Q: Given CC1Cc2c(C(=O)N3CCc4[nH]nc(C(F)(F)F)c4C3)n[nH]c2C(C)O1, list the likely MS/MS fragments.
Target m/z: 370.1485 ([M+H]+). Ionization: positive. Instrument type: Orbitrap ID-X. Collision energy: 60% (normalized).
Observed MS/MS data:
high, above 30% of base peak at m/z 67.018	135.055	153.066	197.092.
mid, 5-30% at m/z 95.049	155.041	179.082.
low, below 5% at m/z 80.049	105.045	106.052	175.048.
